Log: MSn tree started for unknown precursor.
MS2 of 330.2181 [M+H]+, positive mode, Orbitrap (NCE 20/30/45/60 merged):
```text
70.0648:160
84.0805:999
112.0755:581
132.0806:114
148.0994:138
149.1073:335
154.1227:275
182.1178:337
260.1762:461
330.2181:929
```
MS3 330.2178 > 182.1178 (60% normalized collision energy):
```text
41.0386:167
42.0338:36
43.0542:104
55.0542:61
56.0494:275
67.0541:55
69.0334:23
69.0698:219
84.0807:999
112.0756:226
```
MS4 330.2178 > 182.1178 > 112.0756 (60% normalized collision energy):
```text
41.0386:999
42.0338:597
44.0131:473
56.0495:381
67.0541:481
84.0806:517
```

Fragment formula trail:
C19H28N3O2+ -(C9H12N2)-> C10H16NO2+ -(C4H6O)-> C6H10NO+
1. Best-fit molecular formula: C19H27N3O2
2. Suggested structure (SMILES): CCCC(=O)N1CCCC(C(=O)N2CCCC2c2ccncc2)C1
